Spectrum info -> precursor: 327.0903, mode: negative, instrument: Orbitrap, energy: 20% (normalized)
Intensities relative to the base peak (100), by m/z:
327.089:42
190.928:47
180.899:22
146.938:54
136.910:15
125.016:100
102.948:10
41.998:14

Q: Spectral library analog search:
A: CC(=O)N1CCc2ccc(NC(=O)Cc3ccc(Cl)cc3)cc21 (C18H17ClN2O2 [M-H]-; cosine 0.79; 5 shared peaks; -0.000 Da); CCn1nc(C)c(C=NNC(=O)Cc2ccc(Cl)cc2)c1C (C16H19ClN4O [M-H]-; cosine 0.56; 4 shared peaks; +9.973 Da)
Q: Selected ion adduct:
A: [M-H]-
Q: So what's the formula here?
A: C18H17ClN2O2
Q: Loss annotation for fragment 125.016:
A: C11H10N2O2
Q: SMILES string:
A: O=C(Cc1ccc(Cl)cc1)NC1CC(=O)N(c2ccccc2)C1
